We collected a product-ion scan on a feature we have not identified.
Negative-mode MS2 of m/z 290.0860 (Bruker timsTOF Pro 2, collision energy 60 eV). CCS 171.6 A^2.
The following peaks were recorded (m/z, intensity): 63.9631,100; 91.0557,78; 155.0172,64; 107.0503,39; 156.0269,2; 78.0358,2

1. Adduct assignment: [M-H]-
2. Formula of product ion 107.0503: C7H7O-
3. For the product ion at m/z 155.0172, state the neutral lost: C8H9NO
4. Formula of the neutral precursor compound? C15H17NO3S
5. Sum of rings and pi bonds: 8
6. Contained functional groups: aniline nitrogen, sulfonamide, benzene ring
7. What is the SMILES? CCOc1ccc(NS(=O)(=O)c2cccc(C)c2)cc1
